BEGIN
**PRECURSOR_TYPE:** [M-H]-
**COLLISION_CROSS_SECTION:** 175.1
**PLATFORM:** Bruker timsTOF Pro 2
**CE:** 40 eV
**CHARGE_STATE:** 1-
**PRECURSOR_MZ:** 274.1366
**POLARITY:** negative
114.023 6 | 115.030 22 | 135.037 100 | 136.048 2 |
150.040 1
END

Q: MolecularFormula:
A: C15H18FN3O
Q: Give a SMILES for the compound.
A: CNC(=O)C1CCC(Nc2cccc(F)c2C#N)CC1
